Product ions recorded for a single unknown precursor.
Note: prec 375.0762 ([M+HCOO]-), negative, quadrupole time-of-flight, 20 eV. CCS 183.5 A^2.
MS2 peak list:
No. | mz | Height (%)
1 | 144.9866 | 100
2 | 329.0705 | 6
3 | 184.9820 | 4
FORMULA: C14H16ClFN2O4
SMILES: COC1CC(C(N)=O)N(C(=O)COc2ccc(F)c(Cl)c2)C1
